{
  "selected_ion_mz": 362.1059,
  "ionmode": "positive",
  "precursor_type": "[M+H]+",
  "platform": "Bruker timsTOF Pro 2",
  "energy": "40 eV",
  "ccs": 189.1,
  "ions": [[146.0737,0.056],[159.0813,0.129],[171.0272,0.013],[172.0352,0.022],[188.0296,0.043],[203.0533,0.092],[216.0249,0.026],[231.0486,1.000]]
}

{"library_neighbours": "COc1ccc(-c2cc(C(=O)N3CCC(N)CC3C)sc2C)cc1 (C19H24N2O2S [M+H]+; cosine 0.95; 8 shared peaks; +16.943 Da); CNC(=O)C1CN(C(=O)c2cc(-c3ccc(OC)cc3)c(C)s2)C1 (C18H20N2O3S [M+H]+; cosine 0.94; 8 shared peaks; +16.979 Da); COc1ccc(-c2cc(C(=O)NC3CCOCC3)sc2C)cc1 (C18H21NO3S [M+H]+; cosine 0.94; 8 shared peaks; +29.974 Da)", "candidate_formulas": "C9H21FN5O5PS (+0.3 ppm), C18H19NO5S (+0.6 ppm), C19H20FNOS2 (+4.4 ppm); 99 CHNOPSFCl formulas within 10 ppm", "formula": "C18H19NO5S", "groups": "carboxylic acid, amide, methoxy, benzene ring, morpholine, thiophene", "smiles": "COc1ccc(-c2cc(C(=O)N3CCOCC3C(=O)O)sc2C)cc1"}
